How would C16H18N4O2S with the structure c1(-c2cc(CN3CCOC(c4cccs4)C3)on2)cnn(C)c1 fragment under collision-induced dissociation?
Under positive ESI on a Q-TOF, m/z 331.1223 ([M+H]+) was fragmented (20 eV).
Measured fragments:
mz <- c(96.045, 97.012, 110.072, 148.085, 162.067, 169.056, 177.114, 182.064, 191.093, 205.109, 230.075, 233.104, 234.059, 247.119, 303.128, 331.123)
intensity <- c(4, 4, 6, 4, 6, 27, 17, 32, 7, 100, 14, 7, 4, 3, 3, 93)
